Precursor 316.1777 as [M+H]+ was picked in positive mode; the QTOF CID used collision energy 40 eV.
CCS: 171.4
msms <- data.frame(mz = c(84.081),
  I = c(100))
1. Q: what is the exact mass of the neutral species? 315.1695
2. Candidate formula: C16H21N5O2
3. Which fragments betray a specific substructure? 84.081 = tetrahydropyridinium (piperidine type)
4. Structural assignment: O=C(NCCOc1ccccc1)c1ncn(C2CCCNC2)n1
5. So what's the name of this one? N-(2-phenoxyethyl)-1-(piperidin-3-yl)-1H-1,2,4-triazole-3-carboxamide
